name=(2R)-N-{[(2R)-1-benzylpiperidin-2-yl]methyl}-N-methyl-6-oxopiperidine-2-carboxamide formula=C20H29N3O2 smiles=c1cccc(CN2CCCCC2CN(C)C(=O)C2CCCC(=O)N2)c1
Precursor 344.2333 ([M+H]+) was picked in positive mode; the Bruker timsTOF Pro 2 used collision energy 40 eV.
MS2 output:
strong (>30%): 91.054
medium (5-30%): 126.092 188.108 188.144
weak (<5%): 96.081 98.060 326.223 344.233
